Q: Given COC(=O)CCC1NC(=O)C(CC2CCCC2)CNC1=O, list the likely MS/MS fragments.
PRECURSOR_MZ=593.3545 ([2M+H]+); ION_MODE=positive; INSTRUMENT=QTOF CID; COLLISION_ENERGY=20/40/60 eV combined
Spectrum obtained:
strong [> 30 %]: 137.0966 [C9H13O+], 265.1553 [C14H21N2O3+], 297.1815 [C15H25N2O4+]
medium [5–30 %]: 84.0451 [C4H6NO+], 91.0550 [C7H7+], 119.0860 [C9H11+], 154.1233 [C9H16NO+]
weak [≤ 5 %]: 93.0705 [C7H9+], 109.1017 [C8H13+], 220.1339 [C13H18NO2+], 237.1602 [C13H21N2O2+], 247.1450 [C14H19N2O2+]
